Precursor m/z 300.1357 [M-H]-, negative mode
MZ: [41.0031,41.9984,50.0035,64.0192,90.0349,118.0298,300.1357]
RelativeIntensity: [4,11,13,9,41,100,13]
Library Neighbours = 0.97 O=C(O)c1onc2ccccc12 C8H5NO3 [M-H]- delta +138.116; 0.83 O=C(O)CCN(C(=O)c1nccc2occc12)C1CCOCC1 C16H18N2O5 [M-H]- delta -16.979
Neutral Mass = 301.1426
Formula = C16H19N3O3
Fragments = 90.0349 C6H4N-, 64.0192 C4H2N-, 50.0035 C3N-, 41.9984 CNO-, 41.0031 C2HO-
Diagnostic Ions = 41.9984 = cyanate
Smiles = CC1(C)CC(NC(=O)c2cc(-c3ccccc3O)n[nH]2)CO1
Instrument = Orbitrap ID-X, MSn scans merged into one pseudo-MS2
Collision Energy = NCE 20/40/45/60 merged
